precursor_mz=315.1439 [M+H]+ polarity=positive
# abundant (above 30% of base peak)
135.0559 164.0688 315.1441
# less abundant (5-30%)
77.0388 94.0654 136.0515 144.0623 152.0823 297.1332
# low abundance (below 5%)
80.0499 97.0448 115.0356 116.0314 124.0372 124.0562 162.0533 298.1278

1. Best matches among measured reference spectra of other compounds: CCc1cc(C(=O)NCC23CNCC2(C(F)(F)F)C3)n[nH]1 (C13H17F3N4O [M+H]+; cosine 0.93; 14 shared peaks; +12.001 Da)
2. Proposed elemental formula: C14H17F3N4O
3. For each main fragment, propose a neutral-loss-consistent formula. 297.1332 C14H16F3N4+; 164.0688 C7H9F3N+; 152.0823 C7H10N3O+; 144.0623 C7H8F2N+; 135.0559 C7H7N2O+
4. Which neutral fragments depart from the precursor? H2O (water) to 297.1332
5. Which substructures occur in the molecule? amide; secondary amine; piperidine; pyrrolidine; pyrazole; trifluoromethyl
6. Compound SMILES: C1CC1c1cc(C(=O)NCC23CNCC2(C(F)(F)F)C3)n[nH]1
7. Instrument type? Bruker timsTOF Pro 2
8. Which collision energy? stepped 20/40/60 eV
